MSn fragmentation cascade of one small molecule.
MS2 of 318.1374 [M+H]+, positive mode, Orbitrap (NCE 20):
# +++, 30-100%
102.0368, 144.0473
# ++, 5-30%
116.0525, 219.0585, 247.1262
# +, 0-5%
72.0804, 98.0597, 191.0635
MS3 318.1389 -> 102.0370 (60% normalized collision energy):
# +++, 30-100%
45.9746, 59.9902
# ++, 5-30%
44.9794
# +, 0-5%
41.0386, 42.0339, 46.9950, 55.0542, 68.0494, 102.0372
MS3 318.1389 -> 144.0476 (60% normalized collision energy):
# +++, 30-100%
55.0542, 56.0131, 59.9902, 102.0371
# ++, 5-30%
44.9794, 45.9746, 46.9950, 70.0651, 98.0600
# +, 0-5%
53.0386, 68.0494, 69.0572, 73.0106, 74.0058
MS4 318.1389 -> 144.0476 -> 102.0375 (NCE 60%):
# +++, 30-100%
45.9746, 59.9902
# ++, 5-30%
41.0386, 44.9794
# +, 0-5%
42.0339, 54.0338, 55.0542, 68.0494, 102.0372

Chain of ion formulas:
C15H20N5OS+ -(C11H12N4O)-> C4H8NS+
C15H20N5OS+ -(C9H10N4)-> C6H10NOS+ -(C2H2O)-> C4H8NS+
Molecular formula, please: C15H19N5OS
Candidate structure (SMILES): Cc1ccc(-n2nnnc2SCC(=O)N2CCCC2)cc1C
